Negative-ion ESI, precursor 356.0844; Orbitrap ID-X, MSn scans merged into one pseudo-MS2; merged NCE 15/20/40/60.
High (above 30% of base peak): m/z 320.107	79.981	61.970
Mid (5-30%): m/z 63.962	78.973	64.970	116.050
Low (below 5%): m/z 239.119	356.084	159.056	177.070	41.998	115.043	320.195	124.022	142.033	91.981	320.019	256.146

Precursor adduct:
[M+Cl]-
Formula, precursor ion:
C15H19ClN3O3S-
Molecular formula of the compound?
C15H19N3O3S
Substructure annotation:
amide; sulfonamide; benzene ring; indole; piperidine
Annotation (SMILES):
NS(=O)(=O)CC1CCCN(C(=O)c2cc3ccccc3[nH]2)C1
